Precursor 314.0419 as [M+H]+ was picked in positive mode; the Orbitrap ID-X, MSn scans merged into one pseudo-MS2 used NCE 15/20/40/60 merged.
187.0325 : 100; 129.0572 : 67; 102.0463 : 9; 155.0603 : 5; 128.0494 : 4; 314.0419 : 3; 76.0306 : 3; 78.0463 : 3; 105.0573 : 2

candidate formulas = C15H11N3OS2 (+0.9 ppm), C8H12ClF4NO5 (+2.0 ppm), C11H12Cl2F3N3 (-4.5 ppm); 38 CHNOPSFCl formulas within 5 ppm
formula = C15H11N3OS2
smiles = O=C(NC(=S)Nc1cccc2ncccc12)c1cccs1
name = N-(quinolin-5-ylcarbamothioyl)thiophene-2-carboxamide
